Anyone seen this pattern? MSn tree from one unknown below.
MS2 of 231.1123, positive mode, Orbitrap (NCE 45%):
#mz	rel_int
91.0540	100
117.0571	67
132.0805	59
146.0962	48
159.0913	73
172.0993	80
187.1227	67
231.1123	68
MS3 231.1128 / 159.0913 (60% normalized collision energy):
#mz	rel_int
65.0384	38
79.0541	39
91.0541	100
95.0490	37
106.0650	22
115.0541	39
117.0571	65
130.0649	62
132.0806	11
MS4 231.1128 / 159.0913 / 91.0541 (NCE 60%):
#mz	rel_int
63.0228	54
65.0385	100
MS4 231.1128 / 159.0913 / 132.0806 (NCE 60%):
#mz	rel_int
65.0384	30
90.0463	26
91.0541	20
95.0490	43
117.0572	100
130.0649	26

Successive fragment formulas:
C13H15N2O2+, minus C3H4O2 gives C10H11N2+, minus C3H4N2 gives C7H7+
C13H15N2O2+, minus C3H4O2 gives C10H11N2+, minus CHN gives C9H10N+
1. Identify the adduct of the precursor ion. [M+H]+
2. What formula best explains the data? C13H14N2O2
3. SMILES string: CCc1c(C(=O)O)cnn1-c1ccccc1C
